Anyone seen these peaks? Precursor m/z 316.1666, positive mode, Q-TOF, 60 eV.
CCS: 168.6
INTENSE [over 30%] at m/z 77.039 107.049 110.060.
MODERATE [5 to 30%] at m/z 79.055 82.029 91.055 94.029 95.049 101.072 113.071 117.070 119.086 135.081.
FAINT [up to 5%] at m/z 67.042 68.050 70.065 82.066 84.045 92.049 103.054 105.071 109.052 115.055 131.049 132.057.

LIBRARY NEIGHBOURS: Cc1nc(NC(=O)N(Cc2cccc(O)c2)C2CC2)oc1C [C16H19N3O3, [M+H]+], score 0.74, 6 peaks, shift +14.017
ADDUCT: [M+H]+
CANDIDATE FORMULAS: C16H26ClNO3 (-2.5 ppm), C17H21N3O3 (+3.3 ppm), C12H22ClN7O (+6.0 ppm); 33 CHNOPSFCl formulas within 10 ppm
FORMULA: C17H21N3O3
SMILES: Cc1cc(CCNC(=O)N2Cc3ccccc3OCC2C)on1
